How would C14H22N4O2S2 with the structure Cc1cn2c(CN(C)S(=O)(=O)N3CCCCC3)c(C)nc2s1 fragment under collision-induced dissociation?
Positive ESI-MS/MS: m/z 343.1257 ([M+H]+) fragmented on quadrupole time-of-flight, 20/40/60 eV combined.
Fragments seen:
high (above 30% of base peak) at m/z 343.1278 [C14H23N4O2S2+]; 166.0566 [C8H10N2S+].
mid (5-30%) at m/z 194.0753 [C9H12N3S+]; 180.0594 [C8H10N3S+]; 165.0488 [C8H9N2S+]; 151.0329 [C7H7N2S+].
low (below 5%) at m/z 191.0857 [C7H15N2O2S+]; 153.0486 [C7H9N2S+].
